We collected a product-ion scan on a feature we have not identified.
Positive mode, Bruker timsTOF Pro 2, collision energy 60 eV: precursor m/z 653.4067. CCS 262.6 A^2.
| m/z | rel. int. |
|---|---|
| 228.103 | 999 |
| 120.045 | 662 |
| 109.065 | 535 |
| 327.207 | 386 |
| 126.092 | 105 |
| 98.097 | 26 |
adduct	[2M+H]+
formula	C20H26N2O2
rdbe	9
groups	amide; aniline nitrogen; benzene ring; piperidine; furan
smiles	CCc1ccc(CNc2ccc(C(=O)N3CCCCC3C)cc2)o1
